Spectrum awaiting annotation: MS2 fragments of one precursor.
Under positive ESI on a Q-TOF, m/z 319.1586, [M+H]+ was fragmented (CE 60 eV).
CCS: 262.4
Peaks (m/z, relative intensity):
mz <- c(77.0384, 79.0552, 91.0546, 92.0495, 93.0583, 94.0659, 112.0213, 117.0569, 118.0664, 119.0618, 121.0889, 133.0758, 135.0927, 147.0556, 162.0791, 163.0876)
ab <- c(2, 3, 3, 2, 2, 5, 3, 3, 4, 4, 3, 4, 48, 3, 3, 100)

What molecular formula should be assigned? C16H22N4OS. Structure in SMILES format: CCC(NC(=O)Nc1c(C)cc(C)nc1C)c1nc(C)cs1.
